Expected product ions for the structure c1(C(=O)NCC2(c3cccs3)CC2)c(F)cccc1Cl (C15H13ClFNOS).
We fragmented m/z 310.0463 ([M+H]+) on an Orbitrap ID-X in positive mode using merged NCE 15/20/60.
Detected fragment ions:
m/z,Relative intensity,Ion
310.0462,22,C15H14ClFNOS+
174.0116,38,C7H6ClFNO+
156.9848,100,C7H3ClFO+
137.0418,26,C8H9S+
109.0103,18,C6H5S+
103.0538,3,
97.0103,18,C5H5S+
58.9946,3,
